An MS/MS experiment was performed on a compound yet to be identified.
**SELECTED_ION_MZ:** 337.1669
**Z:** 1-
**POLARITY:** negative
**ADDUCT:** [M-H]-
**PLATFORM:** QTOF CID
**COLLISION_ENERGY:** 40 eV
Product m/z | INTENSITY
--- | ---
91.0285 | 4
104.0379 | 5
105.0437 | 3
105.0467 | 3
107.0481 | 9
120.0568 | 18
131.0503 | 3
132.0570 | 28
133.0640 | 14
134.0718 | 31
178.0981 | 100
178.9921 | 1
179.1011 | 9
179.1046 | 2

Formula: C19H22N4O2
Name: 3-(2,3-dihydro-1H-inden-1-yl)-1-[6-(morpholin-4-yl)pyridin-3-yl]urea
Smiles: O=C(Nc1ccc(N2CCOCC2)nc1)NC1CCc2ccccc21
